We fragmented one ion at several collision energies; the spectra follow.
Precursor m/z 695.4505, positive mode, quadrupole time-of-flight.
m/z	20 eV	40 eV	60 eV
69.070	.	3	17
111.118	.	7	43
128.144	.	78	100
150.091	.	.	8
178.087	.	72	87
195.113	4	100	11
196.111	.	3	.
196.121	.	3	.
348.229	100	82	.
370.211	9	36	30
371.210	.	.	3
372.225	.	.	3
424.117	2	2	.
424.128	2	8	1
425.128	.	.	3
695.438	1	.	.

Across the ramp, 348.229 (C19H30N3O3+) is the base peak at the low end and 128.144 (C8H18N+) at the high end.
- Adduct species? [2M+H]+
- Formula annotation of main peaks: 348.229 C19H30N3O3+, 195.113 C10H15N2O2+, 178.087 C10H12NO2+, 128.144 C8H18N+, 111.118 C8H15+, 69.070 C5H9+
- Chemical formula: C19H29N3O3
- Putative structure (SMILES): COCC(=O)Nc1cccc(CNC(=O)NCC2CCC(C)CC2)c1
- Title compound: 2-methoxy-N-{3-[({[(4-methylcyclohexyl)methyl]carbamoyl}amino)methyl]phenyl}acetamide
